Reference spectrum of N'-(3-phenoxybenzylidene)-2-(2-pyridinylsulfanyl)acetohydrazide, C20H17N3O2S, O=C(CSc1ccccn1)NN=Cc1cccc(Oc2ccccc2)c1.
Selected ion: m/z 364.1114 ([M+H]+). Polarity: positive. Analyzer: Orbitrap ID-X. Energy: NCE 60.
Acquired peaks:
	96.0441;0.06
	124.0212;1.00 C6H6NS+
	152.0163;0.32 C7H6NOS+
